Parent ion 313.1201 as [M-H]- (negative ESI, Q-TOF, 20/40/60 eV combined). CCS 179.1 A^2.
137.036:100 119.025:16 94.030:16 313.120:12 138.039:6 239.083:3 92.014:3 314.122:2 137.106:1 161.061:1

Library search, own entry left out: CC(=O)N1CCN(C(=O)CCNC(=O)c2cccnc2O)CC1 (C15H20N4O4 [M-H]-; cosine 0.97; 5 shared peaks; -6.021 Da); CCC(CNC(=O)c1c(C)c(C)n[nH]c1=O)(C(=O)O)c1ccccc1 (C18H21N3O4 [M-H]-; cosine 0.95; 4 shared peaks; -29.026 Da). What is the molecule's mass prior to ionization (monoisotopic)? 314.1267. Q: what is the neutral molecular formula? C17H18N2O4. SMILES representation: COC(=O)CC(NC(=O)c1cccnc1O)c1ccc(C)cc1.
